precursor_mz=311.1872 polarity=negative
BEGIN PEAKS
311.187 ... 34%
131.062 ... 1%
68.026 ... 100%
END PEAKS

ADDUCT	[M-H]-
FORMULA	C18H24N4O
RDBE	9
SMILES	CC(C)CC1(CNC(=O)c2ccccc2Cn2cncn2)CC1
INSTRUMENT	Bruker timsTOF Pro 2
COLLISION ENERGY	20 eV
CCS	179.5
